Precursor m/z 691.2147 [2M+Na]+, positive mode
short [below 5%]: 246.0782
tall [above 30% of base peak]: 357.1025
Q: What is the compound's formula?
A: C17H16F2N2O3
Q: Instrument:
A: Bruker timsTOF Pro 2
Q: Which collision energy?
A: 40 eV
Q: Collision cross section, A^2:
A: 243.5
